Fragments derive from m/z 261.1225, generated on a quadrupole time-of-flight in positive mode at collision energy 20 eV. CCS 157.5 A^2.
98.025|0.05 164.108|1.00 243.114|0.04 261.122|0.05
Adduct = [M+H-NH3]+
Formula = C14H19N3O3
Groups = amide; methoxy; urea; benzene ring
Smiles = COc1ccc2c(c1NC(=O)CCNC(N)=O)CCC2
